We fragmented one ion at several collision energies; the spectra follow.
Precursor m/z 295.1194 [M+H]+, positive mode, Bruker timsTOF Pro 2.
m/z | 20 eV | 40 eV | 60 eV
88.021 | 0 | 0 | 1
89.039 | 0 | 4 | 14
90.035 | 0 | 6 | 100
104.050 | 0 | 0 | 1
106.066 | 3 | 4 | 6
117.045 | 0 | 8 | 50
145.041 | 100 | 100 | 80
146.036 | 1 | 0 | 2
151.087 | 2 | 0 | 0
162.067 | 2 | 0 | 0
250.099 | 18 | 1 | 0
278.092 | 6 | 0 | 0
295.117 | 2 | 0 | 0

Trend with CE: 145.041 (C8H5N2O+) dominant early, 90.035 (C6H4N+) dominant late.
- What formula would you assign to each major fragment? 250.099 C15H12N3O+, 145.041 C8H5N2O+, 117.045 C7H5N2+, 90.035 C6H4N+, 89.039 C7H5+
- Assigned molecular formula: C16H14N4O2
- Compound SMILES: c1cccc2c(C(=O)Nc3ccc(CC(N)=O)cc3)n[nH]c12
